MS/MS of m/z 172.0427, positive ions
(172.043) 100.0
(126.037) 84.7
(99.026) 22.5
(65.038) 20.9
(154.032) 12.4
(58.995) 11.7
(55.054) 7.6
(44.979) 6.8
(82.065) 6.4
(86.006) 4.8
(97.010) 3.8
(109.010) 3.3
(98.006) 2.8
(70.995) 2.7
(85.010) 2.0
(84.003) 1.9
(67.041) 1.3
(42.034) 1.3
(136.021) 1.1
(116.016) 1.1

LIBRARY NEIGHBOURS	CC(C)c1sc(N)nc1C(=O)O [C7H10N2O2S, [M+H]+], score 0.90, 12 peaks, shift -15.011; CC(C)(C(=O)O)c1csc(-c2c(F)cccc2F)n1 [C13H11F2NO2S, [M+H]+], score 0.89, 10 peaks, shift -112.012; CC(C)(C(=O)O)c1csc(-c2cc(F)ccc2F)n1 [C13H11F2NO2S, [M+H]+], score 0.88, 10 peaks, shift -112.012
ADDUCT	[M+H]+
NEUTRAL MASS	171.0354
FORMULA	C7H9NO2S
PRECURSOR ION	C7H10NO2S+
FRAGMENTS	154.032 C7H8NOS+, 126.037 C6H8NS+, 109.010 C6H5S+, 97.010 C5H5S+, 86.006 C3H4NS+
RDBE	4
SMILES	CC(C)c1scnc1C(=O)O
INSTRUMENT	Orbitrap ID-X, MSn scans merged into one pseudo-MS2
COLLISION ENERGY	stepped or merged NCE 20/40/45/60
